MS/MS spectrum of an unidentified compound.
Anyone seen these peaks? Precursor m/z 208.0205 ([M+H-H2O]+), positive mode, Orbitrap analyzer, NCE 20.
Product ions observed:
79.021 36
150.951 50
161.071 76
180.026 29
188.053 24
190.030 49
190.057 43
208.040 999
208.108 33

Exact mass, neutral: 225.0237. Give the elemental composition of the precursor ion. C10H4F2NO2+. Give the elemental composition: C10H5F2NO3. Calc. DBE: 8. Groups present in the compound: carboxylic acid; benzene ring; pyridine; aryl fluoride. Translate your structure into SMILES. O=C(O)c1c[nH]c2cc(F)c(F)cc2c1=O. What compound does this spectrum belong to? 6,7-difluoro-4-oxo-1,4-dihydroquinoline-3-carboxylic acid.
